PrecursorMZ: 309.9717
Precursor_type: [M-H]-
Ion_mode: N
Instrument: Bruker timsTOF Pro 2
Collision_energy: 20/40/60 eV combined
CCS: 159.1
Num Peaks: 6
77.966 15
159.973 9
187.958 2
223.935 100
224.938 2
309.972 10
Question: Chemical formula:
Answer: C10H11Cl2NO4S
Question: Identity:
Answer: (3R)-3-(2,3-dichlorobenzenesulfonamido)butanoic acid
Question: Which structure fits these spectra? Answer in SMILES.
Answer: S(=O)(=O)(NC(C)CC(=O)O)c1cccc(Cl)c1Cl
